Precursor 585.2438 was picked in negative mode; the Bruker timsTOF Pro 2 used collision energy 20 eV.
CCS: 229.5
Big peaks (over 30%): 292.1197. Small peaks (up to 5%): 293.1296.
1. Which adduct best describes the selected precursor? [2M-H]-
2. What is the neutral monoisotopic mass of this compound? 293.1263
3. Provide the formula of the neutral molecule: C15H19NO5
4. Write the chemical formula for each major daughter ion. 292.1197 C15H18NO5-
